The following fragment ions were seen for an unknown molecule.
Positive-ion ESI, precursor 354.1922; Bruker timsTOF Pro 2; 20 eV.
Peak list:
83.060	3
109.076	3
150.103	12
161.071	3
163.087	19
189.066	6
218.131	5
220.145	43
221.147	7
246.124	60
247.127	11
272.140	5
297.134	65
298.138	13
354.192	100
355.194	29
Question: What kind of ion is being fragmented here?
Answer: [M+H]+
Question: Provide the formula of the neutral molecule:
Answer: C19H23N5O2
Question: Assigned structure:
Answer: Cc1ncccc1NC(=O)C1CCC(=O)N(C2CC2)C1c1nccn1C
